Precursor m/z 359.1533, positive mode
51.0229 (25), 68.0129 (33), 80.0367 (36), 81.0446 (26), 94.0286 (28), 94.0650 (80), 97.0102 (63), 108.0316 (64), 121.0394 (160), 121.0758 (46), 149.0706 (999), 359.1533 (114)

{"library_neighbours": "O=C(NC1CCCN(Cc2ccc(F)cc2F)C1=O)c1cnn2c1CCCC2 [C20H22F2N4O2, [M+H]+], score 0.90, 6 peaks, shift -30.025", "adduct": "[M+H]+", "candidate_formulas": "C18H22N4O2S (-0.9 ppm), C16H16F2N8 (-1.6 ppm), C20H23ClN2O2 (+3.4 ppm); 35 CHNOPSFCl formulas within 5 ppm", "formula": "C18H22N4O2S", "fragments": "149.0706 C8H9N2O+; 121.0758 C7H9N2+; 121.0394 C6H5N2O+; 108.0316 C5H4N2O+; 97.0102 C5H5S+; 94.0650 C6H8N+; 80.0367 C4H4N2+; 68.0129 C3H2NO+", "groups": "amide; piperazine; thiophene; pyrazole", "smiles": "O=C(Cc1ccsc1)N1CCN(C(=O)c2cnn3c2CCCC3)CC1", "instrument": "Orbitrap ID-X, MSn scans merged into one pseudo-MS2", "collision_energy": "NCE 15/20/40/60 merged"}
